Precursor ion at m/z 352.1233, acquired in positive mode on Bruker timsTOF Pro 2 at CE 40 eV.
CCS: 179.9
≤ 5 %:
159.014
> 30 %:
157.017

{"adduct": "[M+H]+", "formula": "C17H19ClFN3O2", "fragments": "157.017 C6H6ClN2O+", "smiles": "Cc1c(Cl)c(C(=O)N2CC(c3ccccc3)C(F)(CO)C2)nn1C", "name": "[1-(4-chloro-1,5-dimethyl-1H-pyrazole-3-carbonyl)-3-fluoro-4-phenylpyrrolidin-3-yl]methanol"}
